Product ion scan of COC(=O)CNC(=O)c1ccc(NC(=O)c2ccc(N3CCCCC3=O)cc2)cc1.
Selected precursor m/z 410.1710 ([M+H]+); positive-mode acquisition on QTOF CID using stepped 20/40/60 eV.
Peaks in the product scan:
{"msms": [[82.0655, 4.8, "C5H8N+"], [121.0288, 13.6], [202.0869, 100.0, "C12H12NO2+"], [321.1241, 64.5, "C19H17N2O3+"], [410.1704, 2.6, "C22H24N3O5+"]]}
CCS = 197.3
